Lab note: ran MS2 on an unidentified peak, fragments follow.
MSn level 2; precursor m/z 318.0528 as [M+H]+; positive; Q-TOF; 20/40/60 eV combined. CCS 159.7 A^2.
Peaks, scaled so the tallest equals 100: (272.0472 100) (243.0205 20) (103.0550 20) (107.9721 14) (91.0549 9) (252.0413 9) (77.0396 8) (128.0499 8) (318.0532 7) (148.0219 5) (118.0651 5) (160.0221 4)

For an [M+H]+ ion, the uncharged species has mass 318.0528 - 1.0073 = 317.0455 Da.
Exam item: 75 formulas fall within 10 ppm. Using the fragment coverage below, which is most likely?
C9H12ClN7O2S -2.0 ppm, 100%
C12H10F3N3O2S +3.0 ppm, 100%
C10H13ClN5O3P +3.4 ppm, 100%
No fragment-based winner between C12H10F3N3O2S and C9H12ClN7O2S; C12H10F3N3O2S is assigned (+3.0 ppm, RDBE 8).
Explained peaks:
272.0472 C11H9F3N3S+, loss of formic acid (or H2O + CO) (CH2O2)
128.0499 C9H6N+, loss of C3H5F3N2O2S
118.0651 C8H8N+, loss of C4H3F3N2O2S
The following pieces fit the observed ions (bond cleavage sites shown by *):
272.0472 *C(Cc1ccccc1)Nc1nc(C(F)(F)F)ns1
118.0651 *NC(*)Cc1ccccc1
We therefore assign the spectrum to O=C(O)C(Cc1ccccc1)Nc1nc(C(F)(F)F)ns1, a compound of formula C12H10F3N3O2S.
